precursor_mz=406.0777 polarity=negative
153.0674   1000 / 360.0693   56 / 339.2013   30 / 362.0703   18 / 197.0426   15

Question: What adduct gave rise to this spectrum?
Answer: [M+HCOO]-
Question: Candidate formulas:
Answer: C8H12ClF4N9O (+1.5 ppm), C15H15ClF3N3O2 (-2.7 ppm), C13H11N7O6 (+6.7 ppm), C16H16N3O5P (-9.0 ppm), C15H16N5O2PS (+9.0 ppm); 114 CHNOPSFCl formulas within 10 ppm
Question: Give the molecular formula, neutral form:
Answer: C15H15ClF3N3O2
Question: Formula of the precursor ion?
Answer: C16H16ClF3N3O4-
Question: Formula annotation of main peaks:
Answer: 153.0674 C7H9N2O2-
Question: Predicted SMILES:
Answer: c1(NCc2noc(C3CCOCC3)n2)cc(Cl)cc(C(F)(F)F)c1
Question: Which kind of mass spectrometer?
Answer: Bruker timsTOF Pro 2
Question: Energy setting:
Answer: 20 eV
Question: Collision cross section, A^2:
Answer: 193.2
